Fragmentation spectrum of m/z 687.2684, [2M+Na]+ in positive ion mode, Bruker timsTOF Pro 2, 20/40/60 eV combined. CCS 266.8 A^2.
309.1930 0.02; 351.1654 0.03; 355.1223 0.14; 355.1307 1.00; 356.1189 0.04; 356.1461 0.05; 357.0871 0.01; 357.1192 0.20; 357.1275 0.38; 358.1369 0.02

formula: C17H21ClN4O
rdbe: 9
